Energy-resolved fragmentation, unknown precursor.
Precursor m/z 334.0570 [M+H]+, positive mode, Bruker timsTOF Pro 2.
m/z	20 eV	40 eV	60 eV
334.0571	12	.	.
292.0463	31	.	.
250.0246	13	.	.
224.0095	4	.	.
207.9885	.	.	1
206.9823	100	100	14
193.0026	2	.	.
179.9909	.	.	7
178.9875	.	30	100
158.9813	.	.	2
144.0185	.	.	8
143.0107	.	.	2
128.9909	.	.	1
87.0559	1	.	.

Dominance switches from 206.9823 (C8H3ClF3O+) to 178.9875 (C7H3ClF3+) across the collision energy range.
- What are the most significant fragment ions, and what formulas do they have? 292.0463 C11H10ClF3N3O+, 250.0246 C10H8ClF3NO+, 206.9823 C8H3ClF3O+, 178.9875 C7H3ClF3+
- State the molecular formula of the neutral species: C13H11ClF3N3O2
- SMILES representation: Cc1nc(CN(C)C(=O)c2cc(Cl)cc(C(F)(F)F)c2)no1
